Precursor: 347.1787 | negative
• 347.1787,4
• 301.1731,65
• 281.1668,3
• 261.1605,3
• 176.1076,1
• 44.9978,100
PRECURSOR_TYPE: [M+HCOO]-
Chemical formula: C15H24F2N2O2
Peak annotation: 301.1731 C15H23F2N2O2-
Compound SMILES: CC(C)NC(=O)C1CCCC(NC(=O)C2C(C)C2(F)F)C1
Instrument: Orbitrap ID-X
Which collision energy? NCE 15%
